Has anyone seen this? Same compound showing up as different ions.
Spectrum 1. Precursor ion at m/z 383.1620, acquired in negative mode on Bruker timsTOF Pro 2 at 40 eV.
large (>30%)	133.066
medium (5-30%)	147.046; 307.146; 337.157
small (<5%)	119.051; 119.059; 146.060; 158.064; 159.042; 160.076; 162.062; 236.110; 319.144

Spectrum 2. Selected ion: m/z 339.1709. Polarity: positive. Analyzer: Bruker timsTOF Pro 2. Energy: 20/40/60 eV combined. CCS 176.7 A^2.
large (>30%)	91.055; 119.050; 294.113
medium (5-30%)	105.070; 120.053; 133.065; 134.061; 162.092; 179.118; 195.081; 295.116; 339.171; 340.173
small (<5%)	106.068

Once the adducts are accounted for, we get 338.1638 from 383.1620 as [M+HCOO]-, 338.1636 from 339.1709 as [M+H]+.
formula: C20H22N2O3
fragments: from the [M+H]+ precursor, 294.113 C18H16NO3+; 179.118 C10H15N2O+; 162.092 C10H12NO+; 119.050 C8H7O+; 91.055 C7H7+
smiles: c1(C(=O)NCC)cccc(CNC(=O)C2COc3ccccc3C2)c1
name: N-{[3-(ethylcarbamoyl)phenyl]methyl}-3,4-dihydro-2H-1-benzopyran-3-carboxamide
